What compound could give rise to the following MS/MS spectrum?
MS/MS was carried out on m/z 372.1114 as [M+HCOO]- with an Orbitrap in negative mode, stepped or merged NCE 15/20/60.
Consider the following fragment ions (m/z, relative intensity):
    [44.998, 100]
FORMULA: C18H18ClN3O
CLASS: Linear 1,3-diarylpropanoids
SMILES: CC(O)(c1ccccc1)C(Cc1ccc(Cl)cc1)n1cncn1
NAME: Brassinazole
